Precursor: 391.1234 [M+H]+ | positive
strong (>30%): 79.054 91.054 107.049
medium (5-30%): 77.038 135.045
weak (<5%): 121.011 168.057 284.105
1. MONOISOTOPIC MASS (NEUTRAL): 390.1150
2. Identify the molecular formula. C21H18N4O2S
3. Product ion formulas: 135.045 C8H7O2+; 107.049 C7H7O+; 91.054 C7H7+; 79.054 C6H7+; 77.038 C6H5+
4. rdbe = 15
5. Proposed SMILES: CCOC(=O)C(Sc1ncnc2c1cnn2-c1ccccc1)c1ccccc1
6. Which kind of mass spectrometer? Bruker timsTOF Pro 2
7. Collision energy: 60 eV
8. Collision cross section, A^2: 191.7
